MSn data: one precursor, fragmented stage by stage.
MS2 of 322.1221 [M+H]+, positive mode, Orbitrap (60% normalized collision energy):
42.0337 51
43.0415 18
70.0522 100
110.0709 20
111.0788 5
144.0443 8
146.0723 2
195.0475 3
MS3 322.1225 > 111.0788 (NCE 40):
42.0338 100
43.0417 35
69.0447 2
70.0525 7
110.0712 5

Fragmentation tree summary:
C15H20N3O3S+ -(C10H11O3S)-> C5H9N3+
Formula: C15H19N3O3S
Name: N-(3,5-dimethyl-1H-pyrazol-4-yl)-2,2-dimethyl-2,3-dihydro-1-benzofuran-5-sulfonamide
Smiles: Cc1n[nH]c(C)c1NS(=O)(=O)c1ccc2c(c1)CC(C)(C)O2
